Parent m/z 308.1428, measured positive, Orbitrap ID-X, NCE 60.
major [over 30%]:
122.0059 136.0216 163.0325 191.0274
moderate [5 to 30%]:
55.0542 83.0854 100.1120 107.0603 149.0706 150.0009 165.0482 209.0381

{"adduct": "[M+H]+", "neutral_mass": "307.1354", "candidate_formulas": "C9H20F3N3O5 (+0.1 ppm), C15H21N3O2S (+0.2 ppm), C13H15F2N7 (-0.6 ppm); 13 CHNOPSFCl formulas within 5 ppm", "formula": "C15H21N3O2S", "fragments": "191.0274 C9H7N2OS+; 163.0325 C8H7N2S+; 100.1120 C6H14N+; 83.0854 C6H11+; 55.0542 C4H7+", "smiles": "Cc1nc(-c2c[nH]c(C(=O)NC(C)(C)C(C)(C)O)c2)cs1"}
